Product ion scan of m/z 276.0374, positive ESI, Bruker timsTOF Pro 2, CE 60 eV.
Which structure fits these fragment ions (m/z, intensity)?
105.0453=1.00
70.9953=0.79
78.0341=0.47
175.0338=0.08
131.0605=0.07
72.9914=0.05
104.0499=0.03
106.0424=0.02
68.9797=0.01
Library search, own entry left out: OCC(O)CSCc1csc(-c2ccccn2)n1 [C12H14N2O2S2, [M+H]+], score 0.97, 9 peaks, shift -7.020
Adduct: [M+H]+
So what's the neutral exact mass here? 275.0299
Candidate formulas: C11H9N5S2 (+0.7 ppm), C16H3F2N3 (+2.3 ppm), C7H15ClNO6P (-8.8 ppm); 40 CHNOPSFCl formulas within 10 ppm
Neutral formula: C11H9N5S2
Total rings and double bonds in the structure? 10
What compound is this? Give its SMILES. c1ccc(-c2nc(CNc3nncs3)cs2)nc1
